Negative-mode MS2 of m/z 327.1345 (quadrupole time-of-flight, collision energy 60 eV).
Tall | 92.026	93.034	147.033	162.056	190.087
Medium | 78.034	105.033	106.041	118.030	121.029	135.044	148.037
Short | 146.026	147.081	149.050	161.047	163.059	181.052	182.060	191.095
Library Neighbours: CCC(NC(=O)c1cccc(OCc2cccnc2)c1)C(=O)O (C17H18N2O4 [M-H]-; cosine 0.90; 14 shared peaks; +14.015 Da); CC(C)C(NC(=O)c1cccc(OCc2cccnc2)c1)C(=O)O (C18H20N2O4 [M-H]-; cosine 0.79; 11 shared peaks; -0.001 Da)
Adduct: [M-H]-
Neutral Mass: 328.1423
Formula: C18H20N2O4
Fragments: 190.087 C11H12NO2-, 162.056 C9H8NO2-, 147.033 C8H5NO2-, 121.029 C7H5O2-, 118.030 C7H4NO-, 105.033 C7H5O-, 93.034 C6H5O-, 92.026 C6H4O-
Smiles: CCCC(NC(=O)c1cccc(OCc2cccnc2)c1)C(=O)O
